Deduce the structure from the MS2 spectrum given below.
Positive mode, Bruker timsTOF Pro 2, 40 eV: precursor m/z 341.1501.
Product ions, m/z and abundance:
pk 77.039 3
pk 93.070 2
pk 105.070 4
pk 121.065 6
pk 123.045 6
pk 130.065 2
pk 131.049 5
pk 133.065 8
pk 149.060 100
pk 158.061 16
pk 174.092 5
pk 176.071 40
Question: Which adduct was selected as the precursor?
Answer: [M+H]+
Question: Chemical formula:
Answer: C19H20N2O4
Question: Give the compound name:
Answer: N-[(2,3-dihydro-1,4-benzodioxin-6-yl)methyl]-7-hydroxy-1,2,3,4-tetrahydroisoquinoline-2-carboxamide
Question: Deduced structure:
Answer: O=C(NCc1ccc2c(c1)OCCO2)N1CCc2ccc(O)cc2C1
